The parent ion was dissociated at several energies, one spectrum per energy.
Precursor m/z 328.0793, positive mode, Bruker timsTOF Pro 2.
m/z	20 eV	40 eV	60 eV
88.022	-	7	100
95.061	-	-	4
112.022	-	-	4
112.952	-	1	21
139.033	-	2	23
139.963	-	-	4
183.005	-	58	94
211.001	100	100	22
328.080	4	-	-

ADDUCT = [M+H]+
FRAGMENTS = 211.001 C8H7N2OS2+; 183.005 C7H7N2S2+
FORMULA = C13H17N3O3S2
SMILES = CN(C)c1nc2sc(C(=O)NCC3COCCO3)cc2s1
